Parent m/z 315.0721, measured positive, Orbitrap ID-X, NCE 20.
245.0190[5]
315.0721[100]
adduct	[M+H]+
neutral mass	314.0644
candidate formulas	C14H18O4S2 (+0.5 ppm), C17H15ClN2S (+1.2 ppm), C20H8F2N2 (-2.3 ppm), C16H17Cl2FO (+2.5 ppm), C8H16Cl2N6O3 (-4.0 ppm); 35 CHNOPSFCl formulas within 5 ppm
formula	C17H15ClN2S
fragments	245.0190 C14H10ClS+
smiles	Clc1ccc2c(c1)C(C1=NCCN1)c1ccccc1CS2
name	2-(2-chloro-6,11-dihydrodibenzo[b,e]thiepin-11-yl)-4,5-dihydro-1H-imidazole
